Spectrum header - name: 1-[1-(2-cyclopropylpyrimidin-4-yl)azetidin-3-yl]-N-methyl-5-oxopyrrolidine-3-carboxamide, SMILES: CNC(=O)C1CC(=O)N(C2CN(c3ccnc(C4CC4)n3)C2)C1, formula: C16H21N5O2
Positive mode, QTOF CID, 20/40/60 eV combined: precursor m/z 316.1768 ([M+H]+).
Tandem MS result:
80.0493; 5 / 81.0448; 5 / 92.0495; 2 / 107.0604; 3 / 119.0609; 17 / 122.0604; 3 / 126.0554; 3 / 133.0639; 4 / 148.0876; 48 / 158.0719; 2 / 174.1031; 24 / 298.1674; 4 / 316.1776; 100
CCS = 178.7
